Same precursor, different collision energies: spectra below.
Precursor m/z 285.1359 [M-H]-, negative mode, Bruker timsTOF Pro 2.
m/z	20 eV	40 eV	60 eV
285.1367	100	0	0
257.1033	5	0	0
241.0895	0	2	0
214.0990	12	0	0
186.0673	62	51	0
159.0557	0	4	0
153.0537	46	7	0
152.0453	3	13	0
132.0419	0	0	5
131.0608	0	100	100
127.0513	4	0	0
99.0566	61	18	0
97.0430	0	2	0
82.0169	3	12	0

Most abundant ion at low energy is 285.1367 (C15H17N4O2-); at high energy it is 131.0608 (C8H7N2-).
{"formula": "C15H18N4O2", "smiles": "CCNC(=O)Cc1nc(C2(c3ccncc3)CCC2)no1"}
